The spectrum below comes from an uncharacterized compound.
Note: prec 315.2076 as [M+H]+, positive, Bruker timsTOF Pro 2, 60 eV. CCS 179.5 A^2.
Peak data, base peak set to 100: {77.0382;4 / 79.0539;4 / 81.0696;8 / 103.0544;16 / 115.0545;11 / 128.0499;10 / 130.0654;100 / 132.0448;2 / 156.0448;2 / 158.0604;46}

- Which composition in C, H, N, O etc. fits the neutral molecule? C19H26N2O2
- Notes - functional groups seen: phenol, alcohol, secondary amine, benzene ring, pyridine
- Best-matching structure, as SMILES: CC(CO)(NCc1cc2ccccc2nc1O)C1CCCCC1
- Compound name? 3-{[(2-cyclohexyl-1-hydroxypropan-2-yl)amino]methyl}quinolin-2-ol
